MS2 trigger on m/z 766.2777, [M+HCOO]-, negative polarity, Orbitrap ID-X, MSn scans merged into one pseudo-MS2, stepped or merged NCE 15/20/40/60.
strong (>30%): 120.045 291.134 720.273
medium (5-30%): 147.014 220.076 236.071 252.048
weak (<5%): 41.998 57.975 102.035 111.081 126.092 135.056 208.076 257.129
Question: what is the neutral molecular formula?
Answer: C41H43N3O7S
Question: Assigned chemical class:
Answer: Organoheterocyclic compounds > Azoles > Oxazoles
Question: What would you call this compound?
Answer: Tubacin
Question: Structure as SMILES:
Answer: O=C(CCCCCCC(=O)Nc1ccc(C2OC(CSc3nc(-c4ccccc4)c(-c4ccccc4)o3)CC(c3ccc(CO)cc3)O2)cc1)NO
